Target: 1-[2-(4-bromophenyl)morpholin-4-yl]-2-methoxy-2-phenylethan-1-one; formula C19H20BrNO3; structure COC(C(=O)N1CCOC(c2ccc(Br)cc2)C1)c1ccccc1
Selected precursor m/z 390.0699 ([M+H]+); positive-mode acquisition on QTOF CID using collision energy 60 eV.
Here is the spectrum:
Big peaks (>30%):
91.0544 [C7H7+], 105.0704 [C8H9+], 130.0661 [C9H8N+]
Mid-size peaks (5-30%):
77.0383 [C6H5+], 79.0541 [C6H7+], 103.0547 [C8H7+], 104.0621 [C8H8+], 132.0815 [C9H10N+]
Collision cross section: 180.7
